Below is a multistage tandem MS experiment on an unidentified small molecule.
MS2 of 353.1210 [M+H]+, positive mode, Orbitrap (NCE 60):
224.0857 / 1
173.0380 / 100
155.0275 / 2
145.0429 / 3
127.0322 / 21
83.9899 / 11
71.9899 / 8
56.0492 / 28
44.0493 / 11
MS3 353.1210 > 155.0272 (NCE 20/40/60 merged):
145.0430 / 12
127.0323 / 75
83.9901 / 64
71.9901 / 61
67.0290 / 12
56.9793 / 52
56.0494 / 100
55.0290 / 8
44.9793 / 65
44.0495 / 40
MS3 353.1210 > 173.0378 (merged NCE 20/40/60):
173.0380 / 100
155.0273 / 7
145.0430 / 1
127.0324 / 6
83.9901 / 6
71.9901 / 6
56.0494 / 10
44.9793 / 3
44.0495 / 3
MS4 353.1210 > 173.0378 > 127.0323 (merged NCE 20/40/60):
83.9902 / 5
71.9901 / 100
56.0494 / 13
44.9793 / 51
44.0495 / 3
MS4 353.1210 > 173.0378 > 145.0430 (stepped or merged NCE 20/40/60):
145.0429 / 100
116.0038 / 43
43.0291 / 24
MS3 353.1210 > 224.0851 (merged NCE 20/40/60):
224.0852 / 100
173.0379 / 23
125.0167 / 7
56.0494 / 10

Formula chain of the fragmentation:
C14H21N6OS2+ -(C8H14N4S)-> C6H7N2OS+
C14H21N6OS2+ -(C4H7N3S)-> C10H14N3OS+
{"formula": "C14H20N6OS2", "smiles": "CCNc1nc(C(=O)N2CCN(c3nc(CC)ns3)CC2)cs1"}
